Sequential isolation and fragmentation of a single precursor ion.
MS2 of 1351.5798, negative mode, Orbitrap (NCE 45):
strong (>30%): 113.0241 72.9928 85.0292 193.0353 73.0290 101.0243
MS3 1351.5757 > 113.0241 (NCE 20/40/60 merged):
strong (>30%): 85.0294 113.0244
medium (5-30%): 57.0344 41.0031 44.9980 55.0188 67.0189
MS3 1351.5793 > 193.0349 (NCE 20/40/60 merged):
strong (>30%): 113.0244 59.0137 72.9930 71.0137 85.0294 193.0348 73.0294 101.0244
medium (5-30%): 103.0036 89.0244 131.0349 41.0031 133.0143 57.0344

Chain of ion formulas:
C62H95O32- -(C57H90O29)-> C5H5O3-
C62H95O32- -(C56H86O25)-> C6H9O7-
Adduct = [M-H]-
Formula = C62H96O32
Smiles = C1CC2(C(=O)OC3OC(C)C(OC(C)=O)C(OC4OC(CO)C(O)C(O)C4O)C3OC3OC(C)C(O)C(OC4OC(CO)C(O)C(O)C4O)C3O)C(O)CC(C)(C)CC2C2=CCC3C4(C)CC(O)C(OC5OC(C(=O)O)C(O)C(O)C5O)C(C)(C(=O)O)C4CCC3(C)C12C
